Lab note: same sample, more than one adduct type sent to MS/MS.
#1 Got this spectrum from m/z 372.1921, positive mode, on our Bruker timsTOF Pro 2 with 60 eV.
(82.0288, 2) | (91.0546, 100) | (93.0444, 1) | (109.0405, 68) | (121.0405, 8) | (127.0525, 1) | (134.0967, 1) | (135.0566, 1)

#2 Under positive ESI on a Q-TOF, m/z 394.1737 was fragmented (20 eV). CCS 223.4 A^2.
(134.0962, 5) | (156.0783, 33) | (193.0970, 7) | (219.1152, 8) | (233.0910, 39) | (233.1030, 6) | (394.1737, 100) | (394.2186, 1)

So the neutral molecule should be 371.1848 from 372.1921 as [M+H]+; 371.1845 from 394.1737 as [M+Na]+.
FORMULA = C20H25N3O4
FRAGMENTS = from the [M+Na]+ precursor, 233.0910 C12H13N2O3+; 193.0970 C10H13N2O2+; 156.0783 C9H11NNa+; 134.0962 C9H12N+
SMILES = Cc1c(C(=O)N(Cc2ccccc2)C(C)C(=O)O)cnn1C1CCOCC1
NAME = 2-{N-benzyl-1-[5-methyl-1-(oxan-4-yl)-1H-pyrazol-4-yl]formamido}propanoic acid
